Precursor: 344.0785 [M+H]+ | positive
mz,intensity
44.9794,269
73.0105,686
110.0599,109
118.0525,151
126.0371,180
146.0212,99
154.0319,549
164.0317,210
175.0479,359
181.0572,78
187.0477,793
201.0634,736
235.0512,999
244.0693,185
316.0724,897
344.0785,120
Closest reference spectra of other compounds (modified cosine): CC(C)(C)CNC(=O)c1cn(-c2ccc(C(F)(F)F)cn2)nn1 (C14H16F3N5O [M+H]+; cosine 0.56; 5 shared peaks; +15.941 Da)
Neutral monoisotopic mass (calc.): 343.0715
Candidate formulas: C13H12F3N5OS (-0.7 ppm), C15H13ClF3N3O (+3.8 ppm), C10H13F4N5O2S (-4.0 ppm); 45 CHNOPSFCl formulas within 5 ppm
What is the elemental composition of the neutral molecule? C13H12F3N5OS
Compound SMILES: Cc1nnsc1C(=O)NC1CN(c2cc(C(F)(F)F)ccn2)C1
MS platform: Orbitrap ID-X, MSn scans merged into one pseudo-MS2
Collision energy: merged NCE 15/20/40/60
